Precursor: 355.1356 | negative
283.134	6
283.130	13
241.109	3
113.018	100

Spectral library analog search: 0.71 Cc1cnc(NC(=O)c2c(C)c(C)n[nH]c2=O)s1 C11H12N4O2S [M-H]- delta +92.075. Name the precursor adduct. [M-H]-. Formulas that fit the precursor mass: C13H22F6O4 (+1.8 ppm), C17H20N6OS (+2.7 ppm), C13H25FN2O6S (+3.2 ppm), C16H22ClFN4O2 (+3.8 ppm); 77 CHNOPSFCl formulas within 10 ppm. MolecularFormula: C17H20N6OS. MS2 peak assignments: 241.109 C13H13N4O-; 113.018 C4H5N2S-. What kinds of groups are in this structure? amide; pyrazole; thiazole; pyrimidine. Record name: 2-[1-(4,6-dimethylpyrimidin-2-yl)-3,5-dimethyl-1H-pyrazol-4-yl]-N-(4-methyl-1,3-thiazol-2-yl)acetamide. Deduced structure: Cc1cc(C)nc(-n2nc(C)c(CC(=O)Nc3nc(C)cs3)c2C)n1. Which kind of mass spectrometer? Bruker timsTOF Pro 2. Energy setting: 40 eV. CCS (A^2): 200.2.
